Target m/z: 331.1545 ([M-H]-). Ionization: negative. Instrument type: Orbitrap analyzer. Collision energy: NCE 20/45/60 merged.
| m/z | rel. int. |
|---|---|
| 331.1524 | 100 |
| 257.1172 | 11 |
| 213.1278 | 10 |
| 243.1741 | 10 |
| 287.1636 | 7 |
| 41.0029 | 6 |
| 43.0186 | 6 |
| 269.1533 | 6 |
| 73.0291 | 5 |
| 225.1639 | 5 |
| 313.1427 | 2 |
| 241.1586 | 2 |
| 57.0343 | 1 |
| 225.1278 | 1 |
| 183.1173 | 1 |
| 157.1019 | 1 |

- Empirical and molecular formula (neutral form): C19H24O5
- Library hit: Gibberellin A4
- SMILES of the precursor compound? C=C1CC23CC1CCC2C12CCC(O)C(C)(C(=O)O1)C2C3C(=O)O
- Has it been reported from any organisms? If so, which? Pisum sativum, Pinus sylvestris, Pinus attenuata, Gibberella fujikuroi and others
